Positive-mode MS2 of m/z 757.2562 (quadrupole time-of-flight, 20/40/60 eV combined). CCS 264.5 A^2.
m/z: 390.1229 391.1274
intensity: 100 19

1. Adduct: [2M+Na]+
2. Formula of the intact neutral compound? C20H18FN3O3
3. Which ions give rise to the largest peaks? 390.1229 C20H18FN3NaO3+
